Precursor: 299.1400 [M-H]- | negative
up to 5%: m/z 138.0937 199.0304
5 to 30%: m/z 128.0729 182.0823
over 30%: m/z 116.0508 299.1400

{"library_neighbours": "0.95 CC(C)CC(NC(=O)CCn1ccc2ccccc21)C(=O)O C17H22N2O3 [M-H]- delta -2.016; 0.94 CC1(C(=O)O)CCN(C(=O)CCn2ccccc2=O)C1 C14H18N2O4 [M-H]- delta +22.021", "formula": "C17H20N2O3", "fragments": "182.0823 C9H12NO3-; 128.0729 C6H10NO2-; 116.0508 C8H6N-", "smiles": "O=C(CCn1ccc2ccccc21)NC1CCC(C(=O)O)C1", "instrument": "Bruker timsTOF Pro 2", "collision_energy": "20/40/60 eV combined", "ccs": "184.1"}
